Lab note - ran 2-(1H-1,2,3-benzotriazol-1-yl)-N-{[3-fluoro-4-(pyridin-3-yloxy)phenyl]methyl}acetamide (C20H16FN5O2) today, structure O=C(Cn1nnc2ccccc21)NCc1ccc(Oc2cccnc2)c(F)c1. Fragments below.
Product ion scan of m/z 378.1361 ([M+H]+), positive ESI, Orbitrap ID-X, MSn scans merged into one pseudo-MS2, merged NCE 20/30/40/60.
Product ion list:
(202.0661,100),(78.0337,65),(51.0229,31),(174.0713,19),(96.0443,15),(378.1358,9),(79.0415,6),(217.0772,5),(154.0649,4),(146.0525,3),(125.0395,3),(147.0603,2),(140.0505,2),(182.0601,2)
